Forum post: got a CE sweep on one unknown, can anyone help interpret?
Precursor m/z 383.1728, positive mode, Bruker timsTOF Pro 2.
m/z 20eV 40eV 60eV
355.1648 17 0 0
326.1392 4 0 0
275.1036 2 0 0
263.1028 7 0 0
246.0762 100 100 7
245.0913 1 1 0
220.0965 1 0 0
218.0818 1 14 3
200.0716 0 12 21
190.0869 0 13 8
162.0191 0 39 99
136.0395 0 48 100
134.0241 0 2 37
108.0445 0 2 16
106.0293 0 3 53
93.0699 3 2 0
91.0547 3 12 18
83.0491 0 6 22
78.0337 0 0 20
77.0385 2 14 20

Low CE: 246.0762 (C13H12NO4+) most intense. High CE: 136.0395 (C7H6NO2+) most intense.
{"adduct": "[M+H]+", "fragments": "355.1648 C20H23N2O4+, 246.0762 C13H12NO4+, 218.0818 C12H12NO3+, 200.0716 C12H10NO2+, 190.0869 C11H12NO2+, 162.0191 C8H4NO3+, 136.0395 C7H6NO2+, 134.0241 C7H4NO2+", "formula": "C20H22N4O4", "smiles": "C#CCCC1(CCNC(=O)c2ccc(N3C(=O)CC(C)(C)C3=O)cc2O)N=N1"}
